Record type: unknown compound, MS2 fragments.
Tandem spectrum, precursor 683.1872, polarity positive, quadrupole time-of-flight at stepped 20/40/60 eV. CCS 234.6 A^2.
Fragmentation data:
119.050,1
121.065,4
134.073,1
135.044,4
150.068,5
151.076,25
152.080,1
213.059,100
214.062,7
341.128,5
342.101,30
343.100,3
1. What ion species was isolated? [2M+H]+
2. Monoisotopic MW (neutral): 341.0897
3. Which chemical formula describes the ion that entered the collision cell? C32H35F4N2O6S2+
4. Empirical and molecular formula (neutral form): C16H17F2NO3S
5. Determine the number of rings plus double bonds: 8
6. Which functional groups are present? sulfone; methoxy; aniline nitrogen; benzene ring; aryl fluoride
7. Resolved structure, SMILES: COc1cc(C(C)Nc2ccc(F)c(F)c2)ccc1S(C)(=O)=O
